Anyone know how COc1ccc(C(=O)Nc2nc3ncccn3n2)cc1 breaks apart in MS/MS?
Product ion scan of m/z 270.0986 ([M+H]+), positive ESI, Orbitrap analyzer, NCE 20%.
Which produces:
strong (>30%): 270.0988 135.0442 252.0881
medium (5-30%): 162.0411
